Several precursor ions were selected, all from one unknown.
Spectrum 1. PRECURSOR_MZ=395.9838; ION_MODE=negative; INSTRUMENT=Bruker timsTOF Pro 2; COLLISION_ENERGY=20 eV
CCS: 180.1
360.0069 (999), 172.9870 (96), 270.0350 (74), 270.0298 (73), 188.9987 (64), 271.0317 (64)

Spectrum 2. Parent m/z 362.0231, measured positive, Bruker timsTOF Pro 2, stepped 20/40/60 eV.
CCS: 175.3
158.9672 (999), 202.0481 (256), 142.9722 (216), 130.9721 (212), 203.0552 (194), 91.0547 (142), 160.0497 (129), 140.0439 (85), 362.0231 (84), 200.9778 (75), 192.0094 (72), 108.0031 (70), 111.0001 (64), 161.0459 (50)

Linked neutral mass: 361.0144 from 395.9838 as [M+Cl]-; 361.0158 from 362.0231 as [M+H]+
- Write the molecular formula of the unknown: C15H11ClF3NO2S
- Fragment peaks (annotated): from the [M+Cl]- precursor, 360.0069 C15H10ClF3NO2S-
- SMILES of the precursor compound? O=C(CS(=O)c1ccc(Cl)cc1)Nc1ccc(C(F)(F)F)cc1
